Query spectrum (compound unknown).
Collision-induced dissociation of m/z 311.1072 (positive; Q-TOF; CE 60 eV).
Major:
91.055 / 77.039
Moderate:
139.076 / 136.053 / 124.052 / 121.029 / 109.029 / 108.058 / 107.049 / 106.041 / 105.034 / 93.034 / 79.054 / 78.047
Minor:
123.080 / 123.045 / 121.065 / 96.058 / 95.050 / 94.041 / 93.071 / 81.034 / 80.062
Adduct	[M+H]+
Formula	C14H18N2O4S
Smiles	COc1cc(S(=O)(=O)n2nc(C)cc2C)c(OC)cc1C
